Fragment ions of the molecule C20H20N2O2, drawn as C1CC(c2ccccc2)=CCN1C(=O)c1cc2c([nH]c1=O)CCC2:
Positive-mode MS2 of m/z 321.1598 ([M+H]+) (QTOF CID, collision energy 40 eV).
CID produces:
up to 5%	115.055, 127.055, 134.060
5 to 30%	128.062, 143.086
over 30%	162.055
Collision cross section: 183.0
